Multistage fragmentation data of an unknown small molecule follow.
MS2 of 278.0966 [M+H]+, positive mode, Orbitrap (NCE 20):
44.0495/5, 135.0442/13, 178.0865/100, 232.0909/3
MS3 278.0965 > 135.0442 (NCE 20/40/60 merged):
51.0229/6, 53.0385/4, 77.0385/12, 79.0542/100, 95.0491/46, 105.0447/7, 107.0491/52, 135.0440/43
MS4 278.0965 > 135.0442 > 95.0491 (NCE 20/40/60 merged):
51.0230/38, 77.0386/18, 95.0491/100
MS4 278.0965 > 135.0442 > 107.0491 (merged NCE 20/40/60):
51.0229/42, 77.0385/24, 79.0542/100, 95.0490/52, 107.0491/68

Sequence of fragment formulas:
C13H16N3O2S+ -(C5H9N3S)-> C8H7O2+ -(C2O)-> C6H7O+
C13H16N3O2S+ -(C5H9N3S)-> C8H7O2+ -(CO)-> C7H7O+
1. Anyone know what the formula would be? C13H15N3O2S
2. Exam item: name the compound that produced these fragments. 2-{methyl[(5-methyl-1,3,4-thiadiazol-2-yl)methyl]amino}-2-phenylacetic acid
3. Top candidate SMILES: c1ccc(C(C(=O)O)N(C)Cc2nnc(C)s2)cc1
